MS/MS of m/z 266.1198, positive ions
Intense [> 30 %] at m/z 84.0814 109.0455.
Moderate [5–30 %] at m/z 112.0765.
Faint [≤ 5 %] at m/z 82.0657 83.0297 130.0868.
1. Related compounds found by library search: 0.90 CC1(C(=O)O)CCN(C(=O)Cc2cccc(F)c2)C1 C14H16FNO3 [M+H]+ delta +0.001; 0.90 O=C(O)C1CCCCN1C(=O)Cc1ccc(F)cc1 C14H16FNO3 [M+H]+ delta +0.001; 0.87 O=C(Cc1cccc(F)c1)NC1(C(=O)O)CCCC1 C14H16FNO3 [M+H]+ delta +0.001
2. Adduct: [M+H]+
3. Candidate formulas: C14H16FNO3 (+4.2 ppm), C14H19NO2S (-4.2 ppm), C12H18F3NS (+5.0 ppm), C9H16F5NO2 (+9.1 ppm); 17 CHNOPSFCl formulas within 10 ppm
4. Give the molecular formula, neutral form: C14H16FNO3
5. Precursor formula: C14H17FNO3+
6. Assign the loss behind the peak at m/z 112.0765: C8H7FO2
7. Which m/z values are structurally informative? 109.0455 = fluorobenzyl
8. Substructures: carboxylic acid, amide, benzene ring, pyrrolidine, aryl fluoride
9. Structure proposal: CC1(C(=O)O)CCN(C(=O)Cc2ccc(F)cc2)C1
10. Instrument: Bruker timsTOF Pro 2
11. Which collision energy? 40 eV
